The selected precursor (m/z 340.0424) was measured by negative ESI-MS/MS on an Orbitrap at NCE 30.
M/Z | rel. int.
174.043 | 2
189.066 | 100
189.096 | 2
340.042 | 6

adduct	[M-H]-
candidate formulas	C8H7F4N7O4 (+0.3 ppm), C13H15N3O4S2 (-2.1 ppm), C12H10F2N5O3P (+2.2 ppm), C10H14Cl2F5N3 (+3.5 ppm); 52 CHNOPSFCl formulas within 5 ppm
formula	C13H15N3O4S2
rdbe	8
smiles	COc1ccc(CC(=O)Nc2nnc(S(=O)(=O)CC)s2)cc1
